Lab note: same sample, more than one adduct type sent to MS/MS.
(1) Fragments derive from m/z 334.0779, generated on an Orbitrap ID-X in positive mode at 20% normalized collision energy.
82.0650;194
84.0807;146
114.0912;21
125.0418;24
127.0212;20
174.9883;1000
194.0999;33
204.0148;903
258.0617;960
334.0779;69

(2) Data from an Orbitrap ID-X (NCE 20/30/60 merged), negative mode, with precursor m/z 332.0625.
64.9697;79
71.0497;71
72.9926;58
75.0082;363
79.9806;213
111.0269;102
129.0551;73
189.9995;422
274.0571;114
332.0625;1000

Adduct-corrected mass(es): 333.0706 from 334.0779 as [M+H]+; 333.0698 from 332.0625 as [M-H]-.
Candidate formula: C13H19NO5S2
Determine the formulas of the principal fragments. from the [M-H]- precursor, 274.0571 C11H16NO3S2-; 189.9995 C6H8NO2S2-; 111.0269 C6H7S-; 79.9806 H2NO2S-; 75.0082 C2H3O3-
SMILES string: Cc1cc(S(=O)(=O)N2CCC(OCC(=O)O)CC2)c(C)s1
